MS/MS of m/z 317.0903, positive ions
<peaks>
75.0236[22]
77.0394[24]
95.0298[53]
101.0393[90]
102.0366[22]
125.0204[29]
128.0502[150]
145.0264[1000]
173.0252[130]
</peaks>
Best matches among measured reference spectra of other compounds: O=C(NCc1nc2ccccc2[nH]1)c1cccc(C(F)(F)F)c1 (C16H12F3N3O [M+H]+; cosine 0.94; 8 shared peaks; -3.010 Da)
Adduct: [M+H]+
Which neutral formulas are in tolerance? C17H11F3N2O (+2.1 ppm), C10H22FN2O2PS2 (-4.5 ppm), C9H13ClN8O3 (+9.8 ppm); 67 CHNOPSFCl formulas within 10 ppm
Formula: C17H11F3N2O
For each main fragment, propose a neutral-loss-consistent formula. 145.0264 C7H4F3+
What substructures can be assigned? amide, benzene ring, pyridine, trifluoromethyl
2D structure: O=C(Nc1cccc2cccnc12)c1cccc(C(F)(F)F)c1
MS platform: Bruker timsTOF Pro 2
Collision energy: 60 eV
Collision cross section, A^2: 168.3
